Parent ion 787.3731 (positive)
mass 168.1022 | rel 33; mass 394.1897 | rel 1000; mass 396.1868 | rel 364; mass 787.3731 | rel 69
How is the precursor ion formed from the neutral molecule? [2M+H]+. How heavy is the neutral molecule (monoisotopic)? 393.1819. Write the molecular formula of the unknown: C20H28ClN3O3. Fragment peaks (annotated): 394.1897 C20H29ClN3O3+; 168.1022 C9H14NO2+. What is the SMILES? CCN(CC)C(=O)c1ccc(NC(=O)C(C(C)C)N2CCCC2=O)cc1Cl. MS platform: Bruker timsTOF Pro 2. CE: 20 eV. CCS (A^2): 277.7.
